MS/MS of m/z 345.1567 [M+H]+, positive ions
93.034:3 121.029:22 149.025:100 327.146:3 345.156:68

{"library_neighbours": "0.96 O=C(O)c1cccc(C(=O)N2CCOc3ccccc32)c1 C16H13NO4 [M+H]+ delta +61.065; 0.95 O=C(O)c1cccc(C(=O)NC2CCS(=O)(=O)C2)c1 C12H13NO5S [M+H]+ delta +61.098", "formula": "C17H20N4O4", "smiles": "CCn1c(C2CCN(C(=O)c3ccc(C(=O)O)cc3)CC2)n[nH]c1=O", "name": "4-[4-(4-ethyl-5-oxo-4,5-dihydro-1H-1,2,4-triazol-3-yl)piperidine-1-carbonyl]benzoic acid", "instrument": "Bruker timsTOF Pro 2", "collision_energy": "20/40/60 eV combined", "ccs": "189.2"}
